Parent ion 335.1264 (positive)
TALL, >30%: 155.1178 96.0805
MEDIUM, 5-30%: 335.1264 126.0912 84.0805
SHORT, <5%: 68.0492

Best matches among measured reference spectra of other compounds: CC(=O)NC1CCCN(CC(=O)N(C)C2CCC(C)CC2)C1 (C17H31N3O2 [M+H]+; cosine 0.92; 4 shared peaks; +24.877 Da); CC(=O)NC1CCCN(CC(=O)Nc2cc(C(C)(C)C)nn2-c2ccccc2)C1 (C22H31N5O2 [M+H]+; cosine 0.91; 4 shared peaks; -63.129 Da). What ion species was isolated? [M+H]+. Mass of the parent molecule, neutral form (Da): 334.1197. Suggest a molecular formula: C16H19ClN4O2. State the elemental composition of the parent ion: C16H20ClN4O2+. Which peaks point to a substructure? 84.0805 = tetrahydropyridinium (piperidine type). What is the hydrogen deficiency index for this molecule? 9. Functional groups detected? amide, tertiary amine, benzene ring, piperidine, aryl chloride. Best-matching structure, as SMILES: CC(=O)NC1CCCN(Cc2nc(-c3ccc(Cl)cc3)no2)C1. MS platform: Orbitrap ID-X. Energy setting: merged NCE 20/30/60.
